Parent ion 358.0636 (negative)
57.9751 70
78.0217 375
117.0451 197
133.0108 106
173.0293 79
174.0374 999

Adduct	[M+Cl]-
Candidate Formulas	C22H13NO2 (-1.3 ppm), C14H15ClFN5O (-2.2 ppm), C9H18ClN7O2S (+3.3 ppm), C15H13N7S (-3.5 ppm), C15H18FN3S2 (+4.9 ppm); 36 CHNOPSFCl formulas within 5 ppm
Formula	C15H13N7S
Fragments	174.0374 C10H8NS-; 173.0293 C10H7NS-
Groups	benzene ring; thiazole
Smiles	c1ccc(-c2csc(CCNc3ccc4nnnn4n3)n2)cc1
Name	N-[2-(4-phenyl-1,3-thiazol-2-yl)ethyl]tetraazolo[1,5-b]pyridazin-6-amine
Instrument	Orbitrap ID-X
Collision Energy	60% (normalized)
